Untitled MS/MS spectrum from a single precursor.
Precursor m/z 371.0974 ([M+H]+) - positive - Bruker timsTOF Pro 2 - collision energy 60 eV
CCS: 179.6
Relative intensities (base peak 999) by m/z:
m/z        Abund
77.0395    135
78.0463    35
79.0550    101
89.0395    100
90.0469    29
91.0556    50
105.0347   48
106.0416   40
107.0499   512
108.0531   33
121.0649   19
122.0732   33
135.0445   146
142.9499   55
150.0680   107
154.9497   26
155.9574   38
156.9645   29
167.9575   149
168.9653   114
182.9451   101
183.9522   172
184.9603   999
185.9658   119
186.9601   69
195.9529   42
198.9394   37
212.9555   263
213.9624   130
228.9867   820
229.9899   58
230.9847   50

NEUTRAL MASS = 370.0892
PRECURSOR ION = C16H24BrN2O3+
FRAGMENTS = 228.9867 C9H10BrO2+; 212.9555 C8H6BrO2+; 184.9603 C7H6BrO+; 183.9522 C7H5BrO+; 167.9575 C7H5Br+; 135.0445 C8H7O2+; 107.0499 C7H7O+; 77.0395 C6H5+
DIAGNOSTIC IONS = 107.0499 = hydroxybenzyl, 77.0395 = phenyl
FORMULA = C16H23BrN2O3
RDBE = 6
GROUPS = amide, methoxy, secondary amine, benzene ring, piperidine, aryl bromide
SMILES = COc1cc(Br)c(CNC2CCN(C(C)=O)CC2)cc1OC
